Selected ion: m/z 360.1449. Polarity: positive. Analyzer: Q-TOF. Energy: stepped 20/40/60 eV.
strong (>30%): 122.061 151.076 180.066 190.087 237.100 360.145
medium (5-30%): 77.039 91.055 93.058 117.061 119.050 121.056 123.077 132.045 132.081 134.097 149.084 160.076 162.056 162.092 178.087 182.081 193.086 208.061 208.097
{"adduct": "[M+H]+", "neutral_mass": "359.1369", "fragments": "237.100 C12H15NO4+, 190.087 C11H12NO2+, 180.066 C9H10NO3+, 151.076 C9H11O2+, 122.061 C7H8NO+", "formula": "C19H21NO6", "rdbe": "10", "groups": "carboxylic acid; amide; methoxy; benzene ring", "smiles": "COc1ccc(OC(C)C(=O)Nc2ccc(OCC(=O)O)cc2C)cc1"}
